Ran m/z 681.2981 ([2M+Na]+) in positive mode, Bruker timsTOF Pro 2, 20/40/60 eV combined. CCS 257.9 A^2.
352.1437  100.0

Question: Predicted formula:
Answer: C18H20FN3O2
Question: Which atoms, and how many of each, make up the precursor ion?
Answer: C36H40F2N6NaO4+
